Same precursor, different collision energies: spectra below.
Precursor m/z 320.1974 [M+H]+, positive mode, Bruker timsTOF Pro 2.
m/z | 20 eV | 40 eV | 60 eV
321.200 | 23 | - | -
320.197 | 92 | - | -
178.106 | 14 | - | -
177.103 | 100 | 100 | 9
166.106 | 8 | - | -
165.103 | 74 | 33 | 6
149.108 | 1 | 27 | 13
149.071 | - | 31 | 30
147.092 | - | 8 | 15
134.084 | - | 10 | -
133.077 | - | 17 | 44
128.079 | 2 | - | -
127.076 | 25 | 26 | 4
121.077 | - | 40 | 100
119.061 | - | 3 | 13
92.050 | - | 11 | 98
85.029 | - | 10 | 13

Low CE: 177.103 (C10H13N2O+) most intense. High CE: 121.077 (C7H9N2+) most intense.
1. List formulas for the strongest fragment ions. 177.103 C10H13N2O+; 165.103 C9H13N2O+; 149.108 C9H13N2+; 149.071 C8H9N2O+; 147.092 C9H11N2+; 134.084 C8H10N2+; 133.077 C8H9N2+; 127.076 C7H11O2+
2. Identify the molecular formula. C17H25N3O3
3. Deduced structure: O=C(CCC1CCCO1)NCc1cccnc1N1CCOCC1
